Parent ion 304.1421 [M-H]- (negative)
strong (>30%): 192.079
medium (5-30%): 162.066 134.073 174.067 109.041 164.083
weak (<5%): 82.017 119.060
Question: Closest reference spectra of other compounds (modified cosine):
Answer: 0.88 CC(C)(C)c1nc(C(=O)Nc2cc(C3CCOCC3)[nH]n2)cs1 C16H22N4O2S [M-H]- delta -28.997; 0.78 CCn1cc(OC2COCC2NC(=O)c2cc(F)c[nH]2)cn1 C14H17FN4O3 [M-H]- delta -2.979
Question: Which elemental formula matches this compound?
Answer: C14H19N5O3
Question: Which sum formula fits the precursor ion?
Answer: C14H18N5O3-
Question: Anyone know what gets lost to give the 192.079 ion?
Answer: C5H8N2O
Question: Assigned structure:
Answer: CCn1cc(OC2COCC2NC(=O)c2n[nH]cc2C)cn1
Question: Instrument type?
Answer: Bruker timsTOF Pro 2
Question: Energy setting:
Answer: 20/40/60 eV combined
Question: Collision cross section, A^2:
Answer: 176.9
